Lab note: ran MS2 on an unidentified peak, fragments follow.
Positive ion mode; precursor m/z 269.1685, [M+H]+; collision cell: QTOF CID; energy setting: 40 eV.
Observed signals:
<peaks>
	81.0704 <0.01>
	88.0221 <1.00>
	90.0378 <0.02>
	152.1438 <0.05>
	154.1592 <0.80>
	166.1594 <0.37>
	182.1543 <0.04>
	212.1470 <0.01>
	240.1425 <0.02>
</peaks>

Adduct [M+H]+ -> M = 269.1685 - 1.0073 = 268.1612 Da
Entry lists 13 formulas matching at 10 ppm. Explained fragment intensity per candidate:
C14H24N2OS +1.1 ppm, 99%
C11H25FN2O2S -3.2 ppm, 77%
C7H21FN8S +6.8 ppm, 44%
C14H21FN2O2 +9.4 ppm, 55%
Since C14H24N2OS explains more fragment intensity than any rival, it was chosen (+1.1 ppm, RDBE 4).
Product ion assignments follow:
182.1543 C11H20NO+, loss of C3H5NS
166.1594 C11H20N+, loss of C3H5NOS
154.1592 C10H20N+, loss of C4H5NOS
152.1438 C10H18N+, loss of C4H7NOS
88.0221 C3H6NS+, loss of C11H19NO
Candidate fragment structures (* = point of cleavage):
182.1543 *C(=O)N1CCC2(CCCCC2)CC1
154.1592 *N1CCC2(CCCCC2)CC1
152.1438 *N1CCC2(CCCCC2)CC1
88.0221 *C1CSCN1
These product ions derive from O=C(C1CSCN1)N1CCC2(CCCCC2)CC1, molecular formula C14H24N2OS.
